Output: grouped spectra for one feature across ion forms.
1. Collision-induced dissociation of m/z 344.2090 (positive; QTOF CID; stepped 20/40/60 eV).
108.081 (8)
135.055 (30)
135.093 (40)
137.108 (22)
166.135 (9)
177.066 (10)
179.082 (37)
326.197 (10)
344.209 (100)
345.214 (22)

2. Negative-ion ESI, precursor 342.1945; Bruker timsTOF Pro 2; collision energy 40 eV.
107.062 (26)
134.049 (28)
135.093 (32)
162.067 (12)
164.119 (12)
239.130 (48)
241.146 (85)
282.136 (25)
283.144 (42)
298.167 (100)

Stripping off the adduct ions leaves 343.2017 from 344.2090 as [M+H]+, 343.2018 from 342.1945 as [M-H]-.
Candidate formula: C18H25N5O2. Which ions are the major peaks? from the [M+H]+ precursor, 179.082 C9H11N2O2+, 177.066 C9H9N2O2+, 137.108 C8H13N2+, 135.093 C8H11N2+, 135.055 C7H7N2O+. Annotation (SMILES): CC1Cc2c(C(=O)N(C)Cc3cnc(C(C)C)nc3)n[nH]c2C(C)O1.
